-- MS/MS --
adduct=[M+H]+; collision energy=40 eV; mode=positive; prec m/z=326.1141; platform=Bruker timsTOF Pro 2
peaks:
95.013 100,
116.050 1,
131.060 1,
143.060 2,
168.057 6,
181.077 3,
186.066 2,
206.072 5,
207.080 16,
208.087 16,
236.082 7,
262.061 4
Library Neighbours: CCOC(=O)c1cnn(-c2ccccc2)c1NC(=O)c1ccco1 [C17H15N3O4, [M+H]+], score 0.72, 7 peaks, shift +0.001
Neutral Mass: 325.1063
Formula: C17H15N3O4
Groups: ester; amide; benzene ring; furan; pyrazole
Smiles: CCOC(=O)c1ccn(-c2ccccc2NC(=O)c2ccoc2)n1
